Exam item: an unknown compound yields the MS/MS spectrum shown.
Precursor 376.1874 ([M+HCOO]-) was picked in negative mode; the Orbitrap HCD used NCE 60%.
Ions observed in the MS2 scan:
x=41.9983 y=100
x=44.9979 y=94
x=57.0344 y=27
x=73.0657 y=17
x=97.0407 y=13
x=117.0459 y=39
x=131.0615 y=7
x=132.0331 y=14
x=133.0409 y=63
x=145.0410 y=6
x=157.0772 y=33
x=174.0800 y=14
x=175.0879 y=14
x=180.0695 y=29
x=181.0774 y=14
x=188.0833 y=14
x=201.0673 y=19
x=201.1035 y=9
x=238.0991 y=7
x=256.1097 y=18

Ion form [M+HCOO]-; neutral M computed as 376.1874 - 44.9982 = 331.1892.
Candidates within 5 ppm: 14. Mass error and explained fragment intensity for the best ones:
C16H27F2N3S -0.5 ppm, 73%
C18H25N3O3 -1.2 ppm, 99%
C12H26N7O2P +1.9 ppm, 77%
C11H25N9OS -3.3 ppm, 76%
C11H22FN9O2 +3.5 ppm, 83%
With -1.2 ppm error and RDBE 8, C18H25N3O3 fits the fragments better than the alternatives.
Product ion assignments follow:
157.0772 C10H9N2-, loss of C9H17NO5
133.0409 C7H5N2O-, loss of C12H21NO4
117.0459 C7H5N2-, loss of C12H21NO5
44.9979 CHO2-, loss of C18H25N3O3
41.9983 CNO-, loss of C18H26N2O4; cyanate
These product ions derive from CC(C)(C)OC(=O)N1CC(Nc2ccccc2NC(=O)C2CC2)C1, molecular formula C18H25N3O3.
